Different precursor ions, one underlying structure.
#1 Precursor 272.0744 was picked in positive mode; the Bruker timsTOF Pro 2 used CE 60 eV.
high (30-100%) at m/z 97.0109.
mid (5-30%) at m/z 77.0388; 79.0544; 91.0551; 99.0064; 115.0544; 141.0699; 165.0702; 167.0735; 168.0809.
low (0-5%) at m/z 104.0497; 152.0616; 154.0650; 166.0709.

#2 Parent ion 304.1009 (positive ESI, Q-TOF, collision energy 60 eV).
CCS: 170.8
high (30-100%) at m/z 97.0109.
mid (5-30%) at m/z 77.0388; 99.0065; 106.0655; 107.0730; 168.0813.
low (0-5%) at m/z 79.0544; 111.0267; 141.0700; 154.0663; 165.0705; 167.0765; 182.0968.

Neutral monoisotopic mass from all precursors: 303.0933 from 272.0744 as [M+H-CH3OH]+, 303.0936 from 304.1009 as [M+H]+.
{"formula": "C16H17NO3S", "fragments": "from the [M+H]+ precursor, 111.0267 C6H7S+, 107.0730 C7H9N+, 106.0655 C7H8N+, 97.0109 C5H5S+, 77.0388 C6H5+", "smiles": "COC(=O)c1ccc(C)c(NC(=O)CCc2cccs2)c1"}
